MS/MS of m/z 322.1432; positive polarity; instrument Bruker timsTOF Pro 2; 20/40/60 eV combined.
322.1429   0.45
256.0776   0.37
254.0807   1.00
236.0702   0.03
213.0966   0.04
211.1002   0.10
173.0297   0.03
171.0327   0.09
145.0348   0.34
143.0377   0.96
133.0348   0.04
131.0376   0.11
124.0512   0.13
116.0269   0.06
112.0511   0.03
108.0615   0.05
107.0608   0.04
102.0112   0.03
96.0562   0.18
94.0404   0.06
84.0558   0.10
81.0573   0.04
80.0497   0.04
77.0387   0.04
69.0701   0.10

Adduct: [M+H]+
Candidate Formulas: C8H19F4N7S (+0.1 ppm), C10H17F2N7O3 (-0.5 ppm), C15H20ClN5O (+0.9 ppm), C14H25Cl2N3O (-4.8 ppm), C17H20FNO4 (-5.3 ppm); 42 CHNOPSFCl formulas within 10 ppm
Formula: C15H20ClN5O
Fragments: 254.0807 C10H13ClN5O+, 143.0377 C6H8ClN2+, 131.0376 C5H8ClN2+, 124.0512 C5H6N3O+, 96.0562 C4H6N3+
Smiles: Cc1nn(CC(=O)Nc2ccnn2C(C)C2CC2)c(C)c1Cl
Name: 2-(4-chloro-3,5-dimethyl-1H-pyrazol-1-yl)-N-[1-(1-cyclopropylethyl)-1H-pyrazol-5-yl]acetamide
